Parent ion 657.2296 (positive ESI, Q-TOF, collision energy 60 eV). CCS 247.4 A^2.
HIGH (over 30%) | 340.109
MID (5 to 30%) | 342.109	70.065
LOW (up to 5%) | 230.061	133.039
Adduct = [2M+Na]+
Neutral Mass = 317.1198
Precursor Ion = C32H38N6NaO4S2+
Fragments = 340.109 C16H19N3NaO2S+, 230.061 C11H13NNaOS+, 70.065 C4H8N+
Diagnostic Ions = 70.065 = pyrrolinium (proline/pyrrolidine immonium)
Formula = C16H19N3O2S
Rdbe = 9
Groups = amide, pyrrolidine, thiophene
Smiles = O=C(CCc1cccs1)N1CCCC1c1noc(C2CC2)n1
